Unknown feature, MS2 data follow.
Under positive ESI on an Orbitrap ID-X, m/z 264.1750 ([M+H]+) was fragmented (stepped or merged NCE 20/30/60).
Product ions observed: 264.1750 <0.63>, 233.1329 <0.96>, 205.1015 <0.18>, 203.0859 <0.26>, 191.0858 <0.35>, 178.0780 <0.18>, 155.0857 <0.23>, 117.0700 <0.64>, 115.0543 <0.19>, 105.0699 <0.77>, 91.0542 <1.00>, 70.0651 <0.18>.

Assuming [M+H]+, what neutral mass results? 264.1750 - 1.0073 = 263.1677 Da.
4 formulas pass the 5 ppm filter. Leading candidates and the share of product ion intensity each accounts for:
C19H21N +1.2 ppm, 95%
C9H19F2N7 +2.7 ppm, 38%
C16H22FNO -3.1 ppm, 56%
Most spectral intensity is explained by C19H21N; it sits at +1.2 ppm with RDBE 10.
Annotated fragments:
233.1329 C18H17+, loss of methylamine (CH5N)
203.0859 C16H11+, loss of C3H11N
191.0858 C15H11+, loss of C4H11N
155.0857 C12H11+, loss of C7H11N
117.0700 C9H9+, loss of C10H13N
105.0699 C8H9+, loss of C11H13N
91.0542 C7H7+, loss of C12H15N; benzyl/tropylium
Fragments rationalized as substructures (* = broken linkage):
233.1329 *CCC=C1c2ccccc2CCc2ccccc21
203.0859 *C=C1c2ccccc2CCc2ccccc21
To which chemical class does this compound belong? Benzenoids > Dibenzocycloheptenes
Name: nortriptyline; Formula: C19H21N; SMILES: C(CCNC)=C1c2ccccc2CCc2ccccc21
